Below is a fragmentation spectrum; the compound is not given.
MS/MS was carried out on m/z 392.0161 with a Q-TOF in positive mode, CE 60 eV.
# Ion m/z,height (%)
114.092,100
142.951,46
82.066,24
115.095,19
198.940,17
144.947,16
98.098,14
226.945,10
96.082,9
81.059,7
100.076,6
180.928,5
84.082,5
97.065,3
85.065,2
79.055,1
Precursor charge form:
[M+H]+
Are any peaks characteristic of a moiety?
84.082 = tetrahydropyridinium (piperidine type)
State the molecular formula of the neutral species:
C14H18BrNO5S
How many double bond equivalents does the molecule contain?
6
Molecular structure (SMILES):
COC1CCN(S(=O)(=O)c2ccc(C(=O)O)cc2Br)CC1C
